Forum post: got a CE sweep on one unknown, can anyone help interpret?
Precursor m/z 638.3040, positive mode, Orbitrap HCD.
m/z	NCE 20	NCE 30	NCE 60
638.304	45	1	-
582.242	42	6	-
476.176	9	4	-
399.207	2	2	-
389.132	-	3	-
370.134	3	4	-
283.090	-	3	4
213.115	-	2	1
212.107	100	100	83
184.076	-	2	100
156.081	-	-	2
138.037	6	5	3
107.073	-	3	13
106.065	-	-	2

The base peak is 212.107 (C14H14NO+) when the collision energy is low and 184.076 (C12H10NO+) when it is high.
Which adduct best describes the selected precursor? [M+H]+
Peak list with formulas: 582.242 C34H36N3O4S+; 212.107 C14H14NO+; 184.076 C12H10NO+; 107.073 C7H9N+
Molecular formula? C38H43N3O4S
Likely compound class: Organoheterocyclic compounds > Pyridines and derivatives > Phenylpyridines
Can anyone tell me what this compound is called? Fiboflapon
Canonical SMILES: CCOc1ccc(-c2ccc(Cn3c(CC(C)(C)C(=O)O)c(SC(C)(C)C)c4cc(OCc5ccc(C)cn5)ccc43)cc2)cn1
